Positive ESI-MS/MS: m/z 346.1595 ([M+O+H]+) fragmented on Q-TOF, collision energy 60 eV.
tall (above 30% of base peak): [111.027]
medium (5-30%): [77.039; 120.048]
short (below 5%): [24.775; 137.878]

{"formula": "C18H23N3OS", "fragments": "111.027 C6H7S+, 77.039 C6H5+", "diagnostic_ions": "77.039 = phenyl", "smiles": "C1CN(C)CCN1C(=O)c1ccc(NCc2ccc(C)s2)cc1"}
